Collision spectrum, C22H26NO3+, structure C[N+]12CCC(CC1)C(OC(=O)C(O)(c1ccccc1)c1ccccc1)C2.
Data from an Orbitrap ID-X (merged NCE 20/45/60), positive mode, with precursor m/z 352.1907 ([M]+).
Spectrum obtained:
352.191 : 26 (C22H26NO3+); 142.123 : 100 (C8H16NO+); 124.112 : 5 (C8H14N+); 105.033 : 2 (C7H5O+); 96.081 : 7 (C6H10N+); 70.065 : 2 (C4H8N+)
